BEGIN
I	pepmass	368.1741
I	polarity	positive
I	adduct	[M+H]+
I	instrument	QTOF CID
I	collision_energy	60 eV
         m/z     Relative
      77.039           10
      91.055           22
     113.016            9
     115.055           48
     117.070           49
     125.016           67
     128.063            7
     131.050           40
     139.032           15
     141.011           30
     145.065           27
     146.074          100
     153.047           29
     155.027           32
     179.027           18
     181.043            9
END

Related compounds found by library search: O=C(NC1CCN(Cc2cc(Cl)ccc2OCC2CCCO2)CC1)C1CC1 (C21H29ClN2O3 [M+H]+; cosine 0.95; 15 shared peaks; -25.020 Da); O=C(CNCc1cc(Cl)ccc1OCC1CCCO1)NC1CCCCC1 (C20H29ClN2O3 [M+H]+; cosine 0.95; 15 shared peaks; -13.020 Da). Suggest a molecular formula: C18H26ClN3O3. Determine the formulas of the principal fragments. 179.027 C10H8ClO+, 155.027 C8H8ClO+, 153.047 C9H10Cl+, 145.065 C10H9O+, 141.011 C7H6ClO+, 131.050 C9H7O+, 125.016 C7H6Cl+, 91.055 C7H7+. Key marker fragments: 125.016 = chlorobenzyl; 91.055 = benzyl/tropylium; 77.039 = phenyl. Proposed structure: NC(=O)N1CCCN(Cc2cc(Cl)ccc2OCC2CCCO2)CC1. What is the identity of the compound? 4-({5-chloro-2-[(oxolan-2-yl)methoxy]phenyl}methyl)-1,4-diazepane-1-carboxamide.
